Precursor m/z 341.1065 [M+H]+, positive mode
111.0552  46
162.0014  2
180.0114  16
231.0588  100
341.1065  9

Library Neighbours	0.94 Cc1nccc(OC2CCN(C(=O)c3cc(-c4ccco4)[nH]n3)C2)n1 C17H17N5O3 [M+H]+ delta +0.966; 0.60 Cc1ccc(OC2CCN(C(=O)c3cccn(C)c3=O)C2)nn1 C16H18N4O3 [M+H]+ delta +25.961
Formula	C17H16N4O2S
Precursor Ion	C17H17N4O2S+
Fragments	231.0588 C12H11N2OS+, 111.0552 C5H7N2O+
Smiles	C1CN(C(=O)c2nc3ccccc3s2)CC1Oc1ccnc(C)n1
Instrument	Orbitrap ID-X
Collision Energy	NCE 20%
